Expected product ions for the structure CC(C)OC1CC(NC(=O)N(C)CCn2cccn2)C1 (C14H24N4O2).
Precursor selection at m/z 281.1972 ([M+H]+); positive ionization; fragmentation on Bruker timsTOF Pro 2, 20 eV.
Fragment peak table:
101.0716   4% [C4H9N2O+] / 126.1032   100% [C6H12N3+] / 153.1030   9% [C8H13N2O+] / 213.1603   64% [C11H21N2O2+] / 281.1972   2% [C14H25N4O2+]
CCS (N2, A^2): 170.7
